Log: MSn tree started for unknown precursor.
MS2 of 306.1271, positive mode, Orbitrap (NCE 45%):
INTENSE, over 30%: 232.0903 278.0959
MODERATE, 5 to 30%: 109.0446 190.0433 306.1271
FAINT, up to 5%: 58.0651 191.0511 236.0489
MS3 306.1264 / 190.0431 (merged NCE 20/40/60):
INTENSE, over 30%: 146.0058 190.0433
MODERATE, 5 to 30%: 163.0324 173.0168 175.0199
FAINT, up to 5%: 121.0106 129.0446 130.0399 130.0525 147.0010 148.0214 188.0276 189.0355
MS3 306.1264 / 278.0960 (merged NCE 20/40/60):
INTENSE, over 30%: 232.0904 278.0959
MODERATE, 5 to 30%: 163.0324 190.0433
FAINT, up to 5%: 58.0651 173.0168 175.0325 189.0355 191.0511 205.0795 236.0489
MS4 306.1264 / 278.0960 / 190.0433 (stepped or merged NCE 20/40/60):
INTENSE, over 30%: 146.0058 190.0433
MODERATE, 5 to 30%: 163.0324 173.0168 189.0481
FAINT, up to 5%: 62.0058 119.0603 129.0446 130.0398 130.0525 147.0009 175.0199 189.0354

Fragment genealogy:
C15H20N3O2S+, minus C6H12O2 gives C9H8N3S+
C15H20N3O2S+, minus C2H4 gives C13H16N3O2S+, minus C4H8O2 gives C9H8N3S+
Q: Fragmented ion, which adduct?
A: [M+H]+
Q: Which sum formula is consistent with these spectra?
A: C15H19N3O2S
Q: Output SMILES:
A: CCCNc1ncnc2sc3c(c12)C(C(=O)OCC)CC3
